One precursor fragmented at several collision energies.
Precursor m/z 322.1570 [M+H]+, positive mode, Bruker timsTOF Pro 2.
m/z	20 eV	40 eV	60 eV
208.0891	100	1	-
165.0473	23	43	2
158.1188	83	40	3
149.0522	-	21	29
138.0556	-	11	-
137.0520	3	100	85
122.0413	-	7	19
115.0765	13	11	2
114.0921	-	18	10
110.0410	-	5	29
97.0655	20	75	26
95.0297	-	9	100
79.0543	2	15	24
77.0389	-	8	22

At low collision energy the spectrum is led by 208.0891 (C10H11FN3O+); at high energy, 95.0297 (C6H4F+) takes over.
formula: C16H20FN3O3
smiles: CN(Cc1nc(-c2ccc(F)cc2)no1)C1(CO)CCOCC1
